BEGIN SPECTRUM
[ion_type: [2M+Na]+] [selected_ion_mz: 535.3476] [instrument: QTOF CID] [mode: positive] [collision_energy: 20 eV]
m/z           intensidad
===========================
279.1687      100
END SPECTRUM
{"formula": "C13H24N2O3", "fragments": "279.1687 C13H24N2NaO3+"}
